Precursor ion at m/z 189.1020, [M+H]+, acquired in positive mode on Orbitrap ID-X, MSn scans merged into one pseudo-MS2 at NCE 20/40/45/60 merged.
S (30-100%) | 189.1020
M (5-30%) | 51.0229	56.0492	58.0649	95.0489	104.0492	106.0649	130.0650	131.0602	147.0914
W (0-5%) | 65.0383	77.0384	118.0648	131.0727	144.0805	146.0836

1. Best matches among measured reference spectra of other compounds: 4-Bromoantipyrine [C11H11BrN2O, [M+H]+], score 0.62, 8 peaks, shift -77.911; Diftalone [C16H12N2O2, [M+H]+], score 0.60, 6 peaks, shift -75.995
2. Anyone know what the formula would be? C11H12N2O
3. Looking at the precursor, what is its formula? C11H13N2O+
4. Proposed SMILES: O=c1cc(C)n(C)n1-c1ccccc1
5. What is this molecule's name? antipyrine
6. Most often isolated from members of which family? Hominidae
